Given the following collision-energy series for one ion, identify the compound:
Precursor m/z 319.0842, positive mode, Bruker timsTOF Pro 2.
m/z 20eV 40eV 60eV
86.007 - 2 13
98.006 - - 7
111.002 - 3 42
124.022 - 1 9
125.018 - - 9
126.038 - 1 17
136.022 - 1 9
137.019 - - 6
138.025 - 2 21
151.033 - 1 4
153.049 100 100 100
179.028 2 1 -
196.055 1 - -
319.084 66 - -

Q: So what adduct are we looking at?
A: [M+H]+
Q: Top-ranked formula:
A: C12H13F3N4OS
Q: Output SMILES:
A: C1CCN(c2nccs2)C1c1nc(CCC(F)(F)F)no1
